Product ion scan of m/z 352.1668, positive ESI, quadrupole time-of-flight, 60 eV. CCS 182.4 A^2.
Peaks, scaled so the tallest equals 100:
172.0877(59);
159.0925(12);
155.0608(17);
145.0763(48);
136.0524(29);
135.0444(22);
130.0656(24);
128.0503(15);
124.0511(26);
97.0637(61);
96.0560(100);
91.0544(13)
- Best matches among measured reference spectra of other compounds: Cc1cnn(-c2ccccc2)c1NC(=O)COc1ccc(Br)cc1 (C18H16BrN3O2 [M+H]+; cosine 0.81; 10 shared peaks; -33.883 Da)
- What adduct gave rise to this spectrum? [M+H]+
- What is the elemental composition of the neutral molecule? C20H21N3O3
- Candidate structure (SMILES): c1cc(OCC(=O)Nc2c(C)cnn2-c2ccccc2)c(OC)cc1C
